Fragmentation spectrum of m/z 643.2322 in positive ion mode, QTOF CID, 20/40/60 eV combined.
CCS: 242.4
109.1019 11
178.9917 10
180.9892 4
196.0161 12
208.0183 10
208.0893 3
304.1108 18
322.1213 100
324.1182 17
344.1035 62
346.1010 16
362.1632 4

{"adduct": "[2M+H]+", "formula": "C17H20ClNO3", "precursor_ion": "C34H41Cl2N2O6+", "fragments": "322.1213 C17H21ClNO3+, 304.1108 C17H19ClNO2+, 208.0893 C12H15ClN+, 196.0161 C9H7ClNO2+, 109.1019 C8H13+", "rdbe": "8", "smiles": "O=C(NCC1CCCC(CO)C1)c1cc2cc(Cl)ccc2o1"}
